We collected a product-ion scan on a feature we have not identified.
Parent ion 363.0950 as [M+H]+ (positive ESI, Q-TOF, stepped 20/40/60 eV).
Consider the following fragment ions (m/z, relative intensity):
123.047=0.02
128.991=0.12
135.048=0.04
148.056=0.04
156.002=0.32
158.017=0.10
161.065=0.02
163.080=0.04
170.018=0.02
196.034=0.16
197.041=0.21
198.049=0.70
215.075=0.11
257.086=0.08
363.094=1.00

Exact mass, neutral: 362.0867. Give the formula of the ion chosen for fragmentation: C15H21ClFN2O3S+. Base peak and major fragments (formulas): 198.049 C10H10ClFN+, 196.034 C10H8ClFN+, 156.002 C7H4ClFN+. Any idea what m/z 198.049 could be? C10H10ClFN+. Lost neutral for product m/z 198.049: C5H11NO3S. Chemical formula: C15H20ClFN2O3S. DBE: 6. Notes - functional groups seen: amide, aniline nitrogen, benzene ring, pyrrolidine, aryl fluoride, aryl chloride. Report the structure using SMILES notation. CC(C)S(=O)(=O)CC(=O)NC1CCN(c2ccc(F)c(Cl)c2)C1.
